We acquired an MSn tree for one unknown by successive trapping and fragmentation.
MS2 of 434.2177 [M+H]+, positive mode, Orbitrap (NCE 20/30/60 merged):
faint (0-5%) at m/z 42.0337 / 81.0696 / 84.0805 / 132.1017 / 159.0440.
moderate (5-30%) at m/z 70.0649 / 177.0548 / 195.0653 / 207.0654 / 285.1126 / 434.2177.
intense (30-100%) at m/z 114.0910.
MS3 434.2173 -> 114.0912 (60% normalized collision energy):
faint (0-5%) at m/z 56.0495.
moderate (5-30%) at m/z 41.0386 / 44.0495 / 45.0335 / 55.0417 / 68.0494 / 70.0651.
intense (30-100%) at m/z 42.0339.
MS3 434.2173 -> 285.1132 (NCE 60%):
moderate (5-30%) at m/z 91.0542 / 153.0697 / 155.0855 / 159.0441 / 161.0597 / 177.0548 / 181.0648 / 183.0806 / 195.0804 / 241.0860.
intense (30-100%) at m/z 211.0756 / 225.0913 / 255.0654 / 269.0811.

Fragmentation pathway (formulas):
C23H32NO7+ -(C17H20O6)-> C6H12NO+
C23H32NO7+ -(C6H15NO3)-> C17H17O4+
Question: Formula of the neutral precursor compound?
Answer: C23H31NO7
Question: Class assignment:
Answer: Isocoumarans / Isobenzofuranones
Question: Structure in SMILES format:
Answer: COc1c(C)c2c(c(O)c1CC=C(C)CCC(=O)OCCN1CCOCC1)C(=O)OC2
Question: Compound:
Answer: mycophenolate mofetil
